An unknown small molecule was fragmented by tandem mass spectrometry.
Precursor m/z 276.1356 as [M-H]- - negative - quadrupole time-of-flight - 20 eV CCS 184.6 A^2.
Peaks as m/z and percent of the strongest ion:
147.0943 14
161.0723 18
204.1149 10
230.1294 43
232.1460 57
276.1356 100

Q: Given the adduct [M-H]-, what is the neutral mass? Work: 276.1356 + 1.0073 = 277.1429 Da.
Neutral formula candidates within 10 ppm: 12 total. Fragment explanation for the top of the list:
C14H19N3O3 +0.8 ppm, 60%
C8H20N7O2P +4.6 ppm, 60%
C9H19F4N3O2 +5.5 ppm, 40%
Rather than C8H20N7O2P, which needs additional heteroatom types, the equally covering C14H19N3O3 is selected (+0.8 ppm, RDBE 7).
Peak-by-peak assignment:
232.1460 C13H18N3O-, loss of carbon dioxide (CO2)
230.1294 C13H16N3O-, loss of formic acid (or H2O + CO) (CH2O2)
204.1149 C11H14N3O-, loss of C3H4O2
161.0723 C9H9N2O-, loss of C5H9NO2
147.0943 C9H11N2-, loss of C5H7NO3
Which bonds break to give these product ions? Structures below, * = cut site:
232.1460 *C(C)N(C)C(=O)c1ccc(N2CCCC2)nc1
230.1294 *C(C)N(C)C(=O)c1ccc(N2CCCC2)nc1
204.1149 *N(C)C(=O)c1ccc(N2CCCC2)nc1
161.0723 *c1ccc(C(=O)N(C)C(*)C)cn1
Answer: C14H19N3O3, CC(C(=O)O)N(C)C(=O)c1ccc(N2CCCC2)nc1
